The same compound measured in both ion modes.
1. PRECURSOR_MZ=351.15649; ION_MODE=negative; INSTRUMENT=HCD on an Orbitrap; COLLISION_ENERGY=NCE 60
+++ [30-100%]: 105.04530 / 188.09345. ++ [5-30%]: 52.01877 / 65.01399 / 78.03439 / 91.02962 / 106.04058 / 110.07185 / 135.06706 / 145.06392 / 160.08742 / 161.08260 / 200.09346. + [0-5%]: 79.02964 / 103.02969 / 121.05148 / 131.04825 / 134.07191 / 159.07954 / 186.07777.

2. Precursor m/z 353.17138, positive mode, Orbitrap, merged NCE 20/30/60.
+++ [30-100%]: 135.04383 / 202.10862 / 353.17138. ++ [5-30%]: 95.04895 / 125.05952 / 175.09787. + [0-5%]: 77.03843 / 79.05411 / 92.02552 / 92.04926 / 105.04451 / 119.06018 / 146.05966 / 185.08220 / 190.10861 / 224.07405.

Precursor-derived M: 352.1638 from 351.15649 as [M-H]-, 352.1641 from 353.17138 as [M+H]+.
Question: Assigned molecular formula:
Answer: C18H20N6O2
Question: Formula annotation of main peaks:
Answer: from the [M-H]- precursor, 188.09345 C9H10N5-, 161.08260 C8H9N4-, 135.06706 C6H7N4-, 105.04530 C6H5N2-, 65.01399 C3HN2-
Question: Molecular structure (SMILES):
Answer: C1C(c2n[nH]c(CC)n2)c2[nH]ncc2CN1C(=O)c1ccc(OC)cc1
